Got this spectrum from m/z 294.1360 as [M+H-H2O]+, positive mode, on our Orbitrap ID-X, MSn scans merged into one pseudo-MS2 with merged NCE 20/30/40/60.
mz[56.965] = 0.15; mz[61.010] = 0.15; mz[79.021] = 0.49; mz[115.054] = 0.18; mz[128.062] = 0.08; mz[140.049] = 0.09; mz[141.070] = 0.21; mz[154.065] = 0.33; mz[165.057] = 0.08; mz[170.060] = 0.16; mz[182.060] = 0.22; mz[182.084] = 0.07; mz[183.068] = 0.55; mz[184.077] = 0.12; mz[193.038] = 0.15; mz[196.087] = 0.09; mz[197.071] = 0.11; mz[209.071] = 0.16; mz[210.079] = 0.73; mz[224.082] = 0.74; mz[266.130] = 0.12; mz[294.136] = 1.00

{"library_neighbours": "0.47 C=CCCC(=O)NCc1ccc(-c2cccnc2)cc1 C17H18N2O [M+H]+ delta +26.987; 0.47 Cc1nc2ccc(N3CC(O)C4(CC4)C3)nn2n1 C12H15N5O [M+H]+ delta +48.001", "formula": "C16H17N5O2", "fragments": "183.068 C12H9NO+; 182.060 C12H8NO+; 154.065 C11H8N+", "smiles": "c1(OCC(=O)Nc2nnn(CCC)n2)ccc2ccccc2c1"}
